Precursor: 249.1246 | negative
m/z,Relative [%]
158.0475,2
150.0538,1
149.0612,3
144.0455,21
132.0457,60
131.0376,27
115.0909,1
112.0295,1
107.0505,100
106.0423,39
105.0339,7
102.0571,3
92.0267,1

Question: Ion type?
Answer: [M-H]-
Question: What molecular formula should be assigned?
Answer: C13H18N2O3
Question: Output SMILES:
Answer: C(=O)(NC)C(CC)NC(=O)c1cccc(C)c1O
Question: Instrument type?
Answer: Bruker timsTOF Pro 2
Question: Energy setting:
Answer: 60 eV
Question: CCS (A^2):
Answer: 159.8
